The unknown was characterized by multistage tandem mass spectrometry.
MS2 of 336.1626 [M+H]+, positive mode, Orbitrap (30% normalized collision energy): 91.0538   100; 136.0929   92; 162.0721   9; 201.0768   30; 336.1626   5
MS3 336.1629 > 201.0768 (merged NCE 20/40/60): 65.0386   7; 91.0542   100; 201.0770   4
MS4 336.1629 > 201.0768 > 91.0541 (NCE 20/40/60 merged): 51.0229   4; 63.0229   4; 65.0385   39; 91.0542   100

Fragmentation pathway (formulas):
C16H20F2N5O+ -(C6H11F2N)-> C10H9N4O+ -(C3H2N4O)-> C7H7+
formula	C16H19F2N5O
smiles	c1cccc(Cn2cc(NC(=O)N3CCCCC3C(F)F)nn2)c1
